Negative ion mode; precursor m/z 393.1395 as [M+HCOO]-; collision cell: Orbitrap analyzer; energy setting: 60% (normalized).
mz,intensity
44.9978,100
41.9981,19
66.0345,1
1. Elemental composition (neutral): C14H19F3N4O3
2. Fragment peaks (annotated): 41.9981 CNO-
3. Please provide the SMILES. C1CN(CC(F)(F)F)C(C)CN1C(=O)NCc1ccc(C(N)=O)o1
